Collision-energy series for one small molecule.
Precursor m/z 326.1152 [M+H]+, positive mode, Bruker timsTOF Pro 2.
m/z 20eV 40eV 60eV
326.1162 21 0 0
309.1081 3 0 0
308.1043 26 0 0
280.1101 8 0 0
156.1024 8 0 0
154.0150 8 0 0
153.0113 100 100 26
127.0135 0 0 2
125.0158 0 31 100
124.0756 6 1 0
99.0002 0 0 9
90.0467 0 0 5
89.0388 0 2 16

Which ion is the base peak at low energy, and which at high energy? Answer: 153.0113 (C8H6ClO+) and 125.0158 (C7H6Cl+), respectively.
Fragments: 308.1043 C16H19ClNO3+; 153.0113 C8H6ClO+; 125.0158 C7H6Cl+; 89.0388 C7H5+
Formula: C16H20ClNO4
Smiles: COCC1(C(=O)O)CCCN(C(=O)c2ccc(Cl)cc2C)C1
